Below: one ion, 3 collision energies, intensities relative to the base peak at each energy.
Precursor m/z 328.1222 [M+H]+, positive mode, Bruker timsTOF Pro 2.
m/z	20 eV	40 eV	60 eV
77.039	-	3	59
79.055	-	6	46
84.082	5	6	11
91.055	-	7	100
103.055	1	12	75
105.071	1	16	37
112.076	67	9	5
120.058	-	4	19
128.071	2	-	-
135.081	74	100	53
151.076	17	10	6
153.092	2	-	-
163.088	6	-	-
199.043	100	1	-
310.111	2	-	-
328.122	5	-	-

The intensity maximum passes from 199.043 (C9H11O3S+) at low energy to 91.055 (C7H7+) at high energy.
Question: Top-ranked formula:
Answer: C15H21NO5S
Question: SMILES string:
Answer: COc1cc(C)c(S(=O)(=O)N(C)C2CC(C(=O)O)C2)c(C)c1
